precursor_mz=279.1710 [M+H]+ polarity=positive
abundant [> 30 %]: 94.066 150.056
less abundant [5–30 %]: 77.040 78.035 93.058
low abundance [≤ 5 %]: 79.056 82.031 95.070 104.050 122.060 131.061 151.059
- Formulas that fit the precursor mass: C8H22N8OS (0.0 ppm), C15H22N2O3 (+2.4 ppm), C13H24F2N2S (+3.2 ppm), C8H19FN8O2 (+8.0 ppm); 13 CHNOPSFCl formulas within 10 ppm
- State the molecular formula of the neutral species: C15H22N2O3
- What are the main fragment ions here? 150.056 C8H8NO2+, 94.066 C6H8N+, 93.058 C6H7N+, 78.035 C5H4N+
- What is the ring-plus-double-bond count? 6
- Structure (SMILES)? Cc1cc(C)c(C(=O)NCC(O)C2CCCC2)c(=O)[nH]1
- Instrument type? Bruker timsTOF Pro 2
- Collision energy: 60 eV
- Collision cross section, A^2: 166.9
